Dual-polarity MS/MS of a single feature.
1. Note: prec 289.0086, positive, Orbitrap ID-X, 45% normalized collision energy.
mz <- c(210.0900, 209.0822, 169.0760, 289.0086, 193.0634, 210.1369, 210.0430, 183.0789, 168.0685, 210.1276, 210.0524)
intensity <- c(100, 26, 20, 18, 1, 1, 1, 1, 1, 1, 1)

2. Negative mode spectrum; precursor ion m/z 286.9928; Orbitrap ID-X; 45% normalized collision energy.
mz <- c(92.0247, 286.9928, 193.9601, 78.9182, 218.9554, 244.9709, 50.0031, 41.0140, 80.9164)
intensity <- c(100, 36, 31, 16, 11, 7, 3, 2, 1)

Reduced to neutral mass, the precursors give 288.0013 from 289.0086 as [M+H]+, 288.0001 from 286.9928 as [M-H]-.
{"formula": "C12H9BrN4", "fragments": "from the [M+H]+ precursor, 210.0900 C12H10N4+, 209.0822 C12H9N4+", "class": "Organoheterocyclic compounds > Indoles and derivatives", "smiles": "n1c(-c2c[nH]c3ccc(Br)cc23)ccnc1N", "name": "4-(5-bromo-1H-indol-3-yl)pyrimidin-2-amine", "main_family": "Polyclinidae"}
